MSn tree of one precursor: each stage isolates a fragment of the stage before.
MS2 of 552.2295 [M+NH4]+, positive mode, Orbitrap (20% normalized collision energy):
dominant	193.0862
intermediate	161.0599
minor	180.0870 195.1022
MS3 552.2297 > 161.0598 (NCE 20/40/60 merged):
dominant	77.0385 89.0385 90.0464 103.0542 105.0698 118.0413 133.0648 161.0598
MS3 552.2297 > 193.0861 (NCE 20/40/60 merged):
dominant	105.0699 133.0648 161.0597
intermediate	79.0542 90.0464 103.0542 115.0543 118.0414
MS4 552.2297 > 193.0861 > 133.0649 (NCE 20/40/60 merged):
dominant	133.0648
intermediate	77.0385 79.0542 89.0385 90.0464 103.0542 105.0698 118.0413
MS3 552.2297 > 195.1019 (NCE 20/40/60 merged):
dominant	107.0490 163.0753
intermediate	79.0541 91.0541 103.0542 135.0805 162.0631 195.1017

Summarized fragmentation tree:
C23H38NO14+ -(C13H29NO12)-> C10H9O2+
C23H38NO14+ -(C12H25NO11)-> C11H13O3+ -(C2H4O2)-> C9H9O+
C23H38NO14+ -(C12H23NO11)-> C11H15O3+
formula	C23H34O14
class	Carbohydrates and carbohydrate conjugates
smiles	COc1cc(C=CCOC2OC(CO)C(O)C(O)C2O)cc(OC)c1OC1OC(CO)C(O)C(O)C1O
name	Isosyringinoside
